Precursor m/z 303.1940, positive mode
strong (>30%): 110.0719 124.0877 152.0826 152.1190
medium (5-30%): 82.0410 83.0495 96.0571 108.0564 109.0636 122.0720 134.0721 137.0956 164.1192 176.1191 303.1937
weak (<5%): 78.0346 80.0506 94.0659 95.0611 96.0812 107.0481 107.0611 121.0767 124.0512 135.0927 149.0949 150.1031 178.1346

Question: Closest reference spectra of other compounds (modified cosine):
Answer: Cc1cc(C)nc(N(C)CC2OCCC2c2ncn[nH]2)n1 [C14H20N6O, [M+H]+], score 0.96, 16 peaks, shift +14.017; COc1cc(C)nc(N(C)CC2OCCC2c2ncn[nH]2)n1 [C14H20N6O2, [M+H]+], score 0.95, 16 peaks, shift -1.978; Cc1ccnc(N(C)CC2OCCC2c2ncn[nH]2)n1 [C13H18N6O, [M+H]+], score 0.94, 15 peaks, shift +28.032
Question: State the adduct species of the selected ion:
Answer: [M+H]+
Question: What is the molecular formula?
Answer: C15H22N6O
Question: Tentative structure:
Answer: CCc1cc(C)nc(N(C)CC2OCCC2c2ncn[nH]2)n1
Question: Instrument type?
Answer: Bruker timsTOF Pro 2
Question: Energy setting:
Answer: 40 eV
Question: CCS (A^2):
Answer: 169.9
